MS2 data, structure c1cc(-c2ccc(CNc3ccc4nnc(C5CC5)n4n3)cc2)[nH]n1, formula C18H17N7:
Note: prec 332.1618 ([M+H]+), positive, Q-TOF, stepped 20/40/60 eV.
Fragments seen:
Major (above 30% of base peak): [157.077 [C10H9N2+] / 332.162 [C18H18N7+]]
Moderate (5-30%): [127.055 / 128.062 / 176.094 [C8H10N5+]]
Minor (below 5%): [103.054 / 145.076 [C9H9N2+] / 172.087 [C10H10N3+]]
Ion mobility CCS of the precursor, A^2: 185.6
